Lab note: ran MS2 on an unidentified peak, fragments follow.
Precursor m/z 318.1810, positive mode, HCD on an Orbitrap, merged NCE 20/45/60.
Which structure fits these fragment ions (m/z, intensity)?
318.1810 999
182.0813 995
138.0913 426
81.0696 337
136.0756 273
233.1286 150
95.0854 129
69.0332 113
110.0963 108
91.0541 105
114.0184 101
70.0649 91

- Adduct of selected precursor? [M+H]+
- Computed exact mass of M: 317.1739
- Identify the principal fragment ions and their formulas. 138.0913 C8H12NO+, 136.0756 C8H10NO+, 81.0696 C6H9+
- Fragment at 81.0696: C6H9+
- Single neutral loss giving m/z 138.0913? C9H12N2O2
- Formula: C17H23N3O3
- What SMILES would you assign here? O=C(c1coc(C2CCCC2)n1)N1CCC(N2CCCC2=O)C1
